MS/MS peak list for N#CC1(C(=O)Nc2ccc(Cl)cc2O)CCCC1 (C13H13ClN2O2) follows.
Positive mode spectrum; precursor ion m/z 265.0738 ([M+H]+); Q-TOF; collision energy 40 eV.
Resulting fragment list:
- over 30%: 96.0801 99.0002 114.0113 142.0070 143.0148
- 5 to 30%: 67.0542 77.0383 80.0495 94.0668 126.9973 146.0624 151.0314 169.0176 210.0688
CCS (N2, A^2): 161.1
